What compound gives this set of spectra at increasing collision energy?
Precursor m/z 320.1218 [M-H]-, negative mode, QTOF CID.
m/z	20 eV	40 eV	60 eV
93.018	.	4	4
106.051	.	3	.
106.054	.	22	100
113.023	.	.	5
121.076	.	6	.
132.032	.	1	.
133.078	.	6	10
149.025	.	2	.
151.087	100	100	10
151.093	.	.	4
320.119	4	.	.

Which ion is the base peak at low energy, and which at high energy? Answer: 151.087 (C8H11N2O-) and 106.054 (C6H6N2-), respectively.
{"fragments": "151.087 C8H11N2O-, 106.054 C6H6N2-", "formula": "C16H17F2N3O2", "smiles": "O=C(NCc1cc(F)ccc1F)C1CCCOC1c1cn[nH]c1"}
